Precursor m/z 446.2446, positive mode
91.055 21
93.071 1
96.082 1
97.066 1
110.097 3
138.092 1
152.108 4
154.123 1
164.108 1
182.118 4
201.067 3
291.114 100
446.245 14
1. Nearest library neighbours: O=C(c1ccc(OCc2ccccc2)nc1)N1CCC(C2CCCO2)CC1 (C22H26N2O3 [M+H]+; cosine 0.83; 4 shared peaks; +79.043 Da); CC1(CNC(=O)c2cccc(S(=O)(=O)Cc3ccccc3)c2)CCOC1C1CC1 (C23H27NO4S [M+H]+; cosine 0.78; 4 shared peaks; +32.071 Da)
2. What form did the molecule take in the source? [M+H]+
3. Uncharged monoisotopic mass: 445.2365
4. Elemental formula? C27H31N3O3
5. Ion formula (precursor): C27H32N3O3+
6. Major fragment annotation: 291.114 C18H15N2O2+, 201.067 C11H9N2O2+, 182.118 C10H16NO2+, 152.108 C9H14NO+, 91.055 C7H7+
7. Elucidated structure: COc1ccc(-c2nn(Cc3ccccc3)cc2C(=O)N2CCCC3(CCOCC3)C2)cc1
8. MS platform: Bruker timsTOF Pro 2
9. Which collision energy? 40 eV
10. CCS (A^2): 215.3
